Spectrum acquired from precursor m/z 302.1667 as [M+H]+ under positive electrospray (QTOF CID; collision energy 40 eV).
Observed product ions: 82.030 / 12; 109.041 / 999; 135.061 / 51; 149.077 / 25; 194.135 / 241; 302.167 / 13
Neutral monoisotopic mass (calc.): 301.1590. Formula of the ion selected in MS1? C17H21FN3O+. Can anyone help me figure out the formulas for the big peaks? 194.135 C12H17FN+; 135.061 C9H8F+; 109.041 C5H5N2O+. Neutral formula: C17H20FN3O. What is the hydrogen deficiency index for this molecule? 9. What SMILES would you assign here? Cc1[nH]ncc1C(=O)N1CCC(Cc2ccc(F)cc2)CC1. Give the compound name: 4-[(4-fluorophenyl)methyl]-1-(5-methyl-1H-pyrazole-4-carbonyl)piperidine.
